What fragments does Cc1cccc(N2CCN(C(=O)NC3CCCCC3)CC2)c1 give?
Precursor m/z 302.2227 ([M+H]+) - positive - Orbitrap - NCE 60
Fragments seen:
big peaks [30-100%]: m/z 134.0964 [C9H12N+]	177.1388 [C11H17N2+]
mid-size peaks [5-30%]: m/z 44.0494 [C2H6N+]	119.0728 [C8H9N+]	132.0807 [C9H10N+]	160.1121 [C11H14N+]	175.1232 [C11H15N2+]
small peaks [0-5%]: m/z 55.0541 [C4H7+]	70.0649 [C4H8N+]	83.0854 [C6H11+]	120.0807 [C8H10N+]
